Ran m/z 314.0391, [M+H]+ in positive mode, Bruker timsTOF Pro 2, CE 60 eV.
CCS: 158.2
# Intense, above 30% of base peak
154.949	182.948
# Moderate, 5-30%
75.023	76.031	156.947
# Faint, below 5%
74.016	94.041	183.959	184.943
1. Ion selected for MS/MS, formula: C13H17BrNO3+
2. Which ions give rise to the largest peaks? 154.949 C6H4Br+, 76.031 C6H4+, 75.023 C6H3+
3. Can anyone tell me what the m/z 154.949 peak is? C6H4Br+
4. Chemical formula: C13H16BrNO3
5. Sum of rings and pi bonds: 6
6. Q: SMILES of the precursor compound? COC1CN(C(=O)c2ccccc2Br)CC1OC
